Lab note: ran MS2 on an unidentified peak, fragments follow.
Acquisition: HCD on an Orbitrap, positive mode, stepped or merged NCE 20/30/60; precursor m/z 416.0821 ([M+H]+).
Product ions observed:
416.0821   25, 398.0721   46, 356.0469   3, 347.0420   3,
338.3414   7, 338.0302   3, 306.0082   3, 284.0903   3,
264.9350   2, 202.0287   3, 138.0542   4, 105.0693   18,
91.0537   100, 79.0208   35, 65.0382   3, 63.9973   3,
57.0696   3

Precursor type [M+H]+; M(neutral) = 416.0821 - 1.0073 = 415.0748 Da.
Mass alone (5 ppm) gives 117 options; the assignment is C20H18ClN3O3S, error -2.2 ppm, RDBE 13.
Diagnostic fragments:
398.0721 C20H17ClN3O2S+, loss of water (H2O)
138.0542 C7H8NO2+, loss of C13H11ClN2OS
91.0537 C7H7+, loss of C13H12ClN3O3S; benzyl/tropylium
Substructures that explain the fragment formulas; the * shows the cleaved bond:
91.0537 *Cc1ccccc1
Best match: 2-(benzylsulfanyl)-5-chloro-N-(2,4-dimethoxyphenyl)-4-pyrimidinecarboxamide (C20H18ClN3O3S), SMILES C(Sc1ncc(Cl)c(C(=O)Nc2ccc(OC)cc2OC)n1)c1ccccc1
